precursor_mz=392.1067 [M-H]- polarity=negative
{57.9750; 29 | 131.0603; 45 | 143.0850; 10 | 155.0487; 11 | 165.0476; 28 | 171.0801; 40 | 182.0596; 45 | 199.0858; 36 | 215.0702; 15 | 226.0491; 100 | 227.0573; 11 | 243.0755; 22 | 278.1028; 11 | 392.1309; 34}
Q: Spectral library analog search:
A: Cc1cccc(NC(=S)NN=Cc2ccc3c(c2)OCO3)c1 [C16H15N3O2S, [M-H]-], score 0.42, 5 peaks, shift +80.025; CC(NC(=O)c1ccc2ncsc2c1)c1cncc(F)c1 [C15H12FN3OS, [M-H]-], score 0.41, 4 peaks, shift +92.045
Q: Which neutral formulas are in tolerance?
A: C13H23N5O5S2 (-0.2 ppm), C21H19N3O3S (-1.9 ppm), C14H16FN9O2S (+2.1 ppm), C14H21F5NO4P (+2.9 ppm), C14H26Cl2FNO6 (+4.7 ppm); 77 CHNOPSFCl formulas within 5 ppm
Q: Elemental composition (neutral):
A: C21H19N3O3S
Q: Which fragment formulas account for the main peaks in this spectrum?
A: 226.0491 C13H8NO3-; 199.0858 C12H11N2O-; 57.9750 CNS-
Q: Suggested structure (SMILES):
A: Cc1cc(C(=O)O)ccc1-c1ccc(C=NNC(=S)NCc2ccccc2)o1
Q: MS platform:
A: Orbitrap ID-X
Q: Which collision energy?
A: 30% (normalized)
